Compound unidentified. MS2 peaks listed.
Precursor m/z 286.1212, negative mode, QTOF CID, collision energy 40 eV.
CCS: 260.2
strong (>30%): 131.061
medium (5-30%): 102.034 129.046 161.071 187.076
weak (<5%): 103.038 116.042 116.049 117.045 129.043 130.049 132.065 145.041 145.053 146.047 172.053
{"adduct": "[M-H]-", "neutral_mass": "287.1270", "formula": "C15H17N3O3", "smiles": "Cn1nc(C(=O)NC(CC2CC2)C(=O)O)c2ccccc21"}
